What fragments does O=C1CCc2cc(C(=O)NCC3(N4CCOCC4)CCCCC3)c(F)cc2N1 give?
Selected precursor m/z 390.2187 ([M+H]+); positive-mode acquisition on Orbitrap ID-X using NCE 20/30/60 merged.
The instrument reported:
67.0542		0.03 <C5H7+>
70.0651		0.02 <C4H8N+>
88.0755		0.24 <C4H10NO+>
95.0855		0.09 <C7H11+>
164.0507		0.03 <C9H7FNO+>
192.0455		1.00 <C10H7FNO2+>
209.0722		0.02 <C10H10FN2O2+>
303.1503		0.37 <C17H20FN2O2+>
390.2184		0.19 <C21H29FN3O3+>
